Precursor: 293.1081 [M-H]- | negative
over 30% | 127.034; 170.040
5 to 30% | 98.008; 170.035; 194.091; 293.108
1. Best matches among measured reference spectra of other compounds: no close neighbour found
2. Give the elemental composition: C13H18N4O2S
3. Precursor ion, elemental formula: C13H17N4O2S-
4. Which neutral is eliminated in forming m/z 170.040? C7H9NO
5. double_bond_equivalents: 7
6. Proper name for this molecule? 1-[1-(3,5-dimethyl-1,2-oxazol-4-yl)ethyl]-3-[(4-methyl-1,3-thiazol-5-yl)methyl]urea
7. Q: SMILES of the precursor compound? Cc1onc(C)c1C(C)NC(=O)NCc1scnc1C
8. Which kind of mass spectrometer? Bruker timsTOF Pro 2
9. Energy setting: 20 eV
10. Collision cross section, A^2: 170.8
